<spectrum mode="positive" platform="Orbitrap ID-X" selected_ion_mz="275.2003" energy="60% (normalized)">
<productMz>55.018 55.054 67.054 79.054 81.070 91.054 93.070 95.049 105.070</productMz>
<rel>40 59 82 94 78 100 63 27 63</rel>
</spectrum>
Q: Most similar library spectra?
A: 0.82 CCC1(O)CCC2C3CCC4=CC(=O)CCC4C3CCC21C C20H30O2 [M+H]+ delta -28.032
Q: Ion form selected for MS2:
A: [M+H-H2O]+
Q: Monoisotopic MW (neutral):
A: 292.2038
Q: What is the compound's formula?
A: C18H28O3
Q: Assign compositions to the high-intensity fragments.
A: 93.070 C7H9+; 91.054 C7H7+; 81.070 C6H9+; 79.054 C6H7+; 67.054 C5H7+
